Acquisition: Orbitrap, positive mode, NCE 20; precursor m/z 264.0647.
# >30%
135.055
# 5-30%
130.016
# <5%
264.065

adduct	[M+H]+
candidate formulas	C11H10ClN5O (+0.1 ppm), C7H15ClFNO6 (+0.9 ppm), C6H15FNO7P (+1.5 ppm), C7H11FN5O3P (-3.5 ppm); 15 CHNOPSFCl formulas within 5 ppm
formula	C11H10ClN5O
smiles	Cc1ccc(NC(=O)Nc2cncc(Cl)n2)cn1
